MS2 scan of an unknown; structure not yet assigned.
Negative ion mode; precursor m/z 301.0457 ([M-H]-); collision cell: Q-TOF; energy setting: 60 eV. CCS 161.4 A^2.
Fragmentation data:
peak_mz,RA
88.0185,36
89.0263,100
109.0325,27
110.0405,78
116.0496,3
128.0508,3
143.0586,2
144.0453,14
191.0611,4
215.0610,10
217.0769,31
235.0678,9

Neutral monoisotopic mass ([M-H]-): 301.0457 + 1.0073 = 302.0530 Da
formula_candidates=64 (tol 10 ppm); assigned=C15H11FN2O2S; error=+1.5 ppm; rdbe=11
Going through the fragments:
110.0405 C6H5FN-, loss of C9H5NO2S
89.0263 C6H3N-, loss of C9H7FNO2S
88.0185 C6H2N-, loss of C9H8FNO2S
Annotated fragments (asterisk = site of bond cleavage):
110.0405 *Nc1ccccc1F
89.0263 *Nc1ccccc1*
88.0185 *Nc1ccccc1*
Which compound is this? N-(2-fluorophenyl)quinoline-5-sulfonamide, C15H11FN2O2S, SMILES O=S(=O)(Nc1ccccc1F)c1cccc2ncccc12.
